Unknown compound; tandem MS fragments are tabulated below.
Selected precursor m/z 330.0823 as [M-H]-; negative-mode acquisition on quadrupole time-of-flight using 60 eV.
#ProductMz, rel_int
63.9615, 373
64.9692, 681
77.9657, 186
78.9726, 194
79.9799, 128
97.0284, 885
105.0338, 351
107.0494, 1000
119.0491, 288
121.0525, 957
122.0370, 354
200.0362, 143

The [M-H]- assignment implies a neutral mass of 330.0823 + 1.0073 = 331.0896 Da.
Accurate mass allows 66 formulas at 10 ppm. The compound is C14H18FNO5S (+1.8 ppm, 6 rings plus double bonds).
Fragment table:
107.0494 C7H7O-, loss of C7H10FNO4S
105.0338 C7H5O-, loss of C7H12FNO4S
97.0284 C5H5O2-, loss of C9H12FNO3S
64.9692 HO2S-, loss of C14H16FNO3
63.9615 O2S-, loss of C14H17FNO3
Spectrum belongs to 2-fluoro-2-[1-(2-methoxy-5-methylbenzenesulfonyl)pyrrolidin-3-yl]acetic acid (C14H18FNO5S); structure given as COc1ccc(C)cc1S(=O)(=O)N1CCC(C(F)C(=O)O)C1.
